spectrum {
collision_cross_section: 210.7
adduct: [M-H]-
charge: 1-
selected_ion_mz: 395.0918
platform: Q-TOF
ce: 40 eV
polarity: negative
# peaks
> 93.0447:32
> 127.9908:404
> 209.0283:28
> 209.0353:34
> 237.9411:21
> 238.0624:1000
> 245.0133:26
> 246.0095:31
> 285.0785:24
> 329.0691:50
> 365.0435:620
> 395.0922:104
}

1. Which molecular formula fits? C20H17ClN4O3
2. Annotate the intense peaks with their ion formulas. 365.0435 C18H10ClN4O3-; 238.0624 C13H8N3O2-; 127.9908 C5H3ClNO-
3. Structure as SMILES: c1c(NC(=O)c2cnc(OCC)c(Cl)c2)cccc1C(=O)Nc1ccccn1
